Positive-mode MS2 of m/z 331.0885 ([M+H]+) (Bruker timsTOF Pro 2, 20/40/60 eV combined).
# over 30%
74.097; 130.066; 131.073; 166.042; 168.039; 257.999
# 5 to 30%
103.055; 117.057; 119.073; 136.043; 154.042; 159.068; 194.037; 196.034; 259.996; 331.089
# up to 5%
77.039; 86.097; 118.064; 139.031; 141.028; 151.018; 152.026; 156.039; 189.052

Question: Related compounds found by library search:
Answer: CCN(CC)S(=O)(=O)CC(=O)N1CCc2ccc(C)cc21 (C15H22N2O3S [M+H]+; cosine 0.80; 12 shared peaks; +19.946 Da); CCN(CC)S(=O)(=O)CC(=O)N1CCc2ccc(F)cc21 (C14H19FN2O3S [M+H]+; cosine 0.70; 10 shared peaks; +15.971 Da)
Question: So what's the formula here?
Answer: C14H19ClN2O3S
Question: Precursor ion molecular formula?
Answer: C14H20ClN2O3S+
Question: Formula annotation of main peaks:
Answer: 166.042 C9H9ClN+, 131.073 C9H9N+, 130.066 C9H8N+
Question: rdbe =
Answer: 6
Question: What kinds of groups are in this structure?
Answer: amide, sulfonamide, benzene ring, aryl chloride
Question: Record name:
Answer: 2-(6-chloro-2,3-dihydro-1H-indol-1-yl)-N,N-diethyl-2-oxoethane-1-sulfonamide
Question: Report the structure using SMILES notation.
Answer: CCN(CC)S(=O)(=O)CC(=O)N1CCc2ccc(Cl)cc21
